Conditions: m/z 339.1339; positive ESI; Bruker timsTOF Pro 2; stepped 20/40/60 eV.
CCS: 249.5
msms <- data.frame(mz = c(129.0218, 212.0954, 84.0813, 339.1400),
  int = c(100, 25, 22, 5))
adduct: [M+H]+
neutral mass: 338.1258
candidate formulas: C14H19ClN6O2 (+2.4 ppm), C15H14N8O2 (+7.8 ppm), C11H20ClF5N4 (-9.0 ppm); 72 CHNOPSFCl formulas within 10 ppm
formula: C14H19ClN6O2
fragments: 212.0954 C10H15ClN3+; 129.0218 C5H6ClN2+; 84.0813 C5H10N+
groups: ester; methoxy; tertiary amine; piperidine; pyrazole; aryl chloride
name: methyl 1-{1-[(4-chloro-1-methyl-1H-pyrazol-5-yl)methyl]piperidin-3-yl}-1H-1,2,3-triazole-4-carboxylate
smiles: COC(=O)c1cn(C2CCCN(Cc3c(Cl)cnn3C)C2)nn1
